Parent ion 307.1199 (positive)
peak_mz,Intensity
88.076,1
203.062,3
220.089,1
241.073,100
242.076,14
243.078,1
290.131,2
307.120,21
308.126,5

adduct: [M+H-H2O]+
formula: C17H16N4O3
fragments: 241.073 C12H9N4O2+
groups: carboxylic acid; amide; benzene ring
smiles: O=C(O)C1C2C=CC(C2)C1C(=O)Nc1cccc(-n2ccnn2)c1
name: 3-{[3-(1H-1,2,3-triazol-1-yl)phenyl]carbamoyl}bicyclo[2.2.1]hept-5-ene-2-carboxylic acid
instrument: Bruker timsTOF Pro 2
collision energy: 20 eV
ccs: 177.2
